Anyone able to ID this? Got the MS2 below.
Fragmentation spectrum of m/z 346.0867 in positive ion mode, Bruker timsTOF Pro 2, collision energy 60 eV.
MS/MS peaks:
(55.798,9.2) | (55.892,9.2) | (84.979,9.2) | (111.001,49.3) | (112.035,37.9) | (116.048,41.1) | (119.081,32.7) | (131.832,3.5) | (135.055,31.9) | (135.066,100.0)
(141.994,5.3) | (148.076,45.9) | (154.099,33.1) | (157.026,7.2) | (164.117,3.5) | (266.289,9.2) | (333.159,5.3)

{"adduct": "[M+H]+", "precursor_ion": "C15H21ClNO4S+", "formula": "C15H20ClNO4S", "smiles": "O=C(O)CCCC1CCCCN1S(=O)(=O)c1ccc(Cl)cc1"}
